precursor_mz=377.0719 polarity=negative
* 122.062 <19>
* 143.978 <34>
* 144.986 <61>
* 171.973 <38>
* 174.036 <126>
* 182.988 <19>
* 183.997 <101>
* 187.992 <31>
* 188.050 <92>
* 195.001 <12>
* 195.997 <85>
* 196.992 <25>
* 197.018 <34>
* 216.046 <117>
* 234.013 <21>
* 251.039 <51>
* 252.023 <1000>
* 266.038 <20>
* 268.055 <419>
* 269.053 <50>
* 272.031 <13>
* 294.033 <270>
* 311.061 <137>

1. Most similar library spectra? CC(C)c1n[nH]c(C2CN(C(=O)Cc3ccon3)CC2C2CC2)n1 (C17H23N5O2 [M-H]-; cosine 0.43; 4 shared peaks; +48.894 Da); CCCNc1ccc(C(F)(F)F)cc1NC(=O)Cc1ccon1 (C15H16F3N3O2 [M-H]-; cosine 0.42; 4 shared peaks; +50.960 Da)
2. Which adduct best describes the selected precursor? [M+HCOO]-
3. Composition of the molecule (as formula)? C14H15ClF2N2O3
4. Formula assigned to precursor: C15H16ClF2N2O5-
5. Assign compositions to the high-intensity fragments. 294.033 C14H10ClFNO3-, 268.055 C13H12ClFNO2-, 252.023 C12H8ClFNO2-
6. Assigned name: 2-[1-(3-chloro-2,4-difluorobenzoyl)-3-hydroxypiperidin-3-yl]acetamide
7. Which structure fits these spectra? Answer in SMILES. NC(=O)CC1(O)CCCN(C(=O)c2ccc(F)c(Cl)c2F)C1
8. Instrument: Bruker timsTOF Pro 2
9. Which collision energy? 40 eV
10. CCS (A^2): 176.5
